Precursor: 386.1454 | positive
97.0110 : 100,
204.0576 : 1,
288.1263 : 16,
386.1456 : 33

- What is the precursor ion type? [M+H]+
- Formulas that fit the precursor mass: C19H20FN5OS (+2.2 ppm), C16H18F3N5O3 (+5.1 ppm), C15H26ClF2N3O2S (-5.5 ppm); 103 CHNOPSFCl formulas within 10 ppm
- Which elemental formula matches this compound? C19H20FN5OS
- Determine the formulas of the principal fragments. 288.1263 C14H15FN5O+, 97.0110 C5H5S+
- Give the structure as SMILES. Cc1nc(C(=O)N2CCN(Cc3cccs3)CC2)nn1-c1ccc(F)cc1
- MS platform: Bruker timsTOF Pro 2
- Collision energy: stepped 20/40/60 eV
- Collision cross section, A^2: 197.0
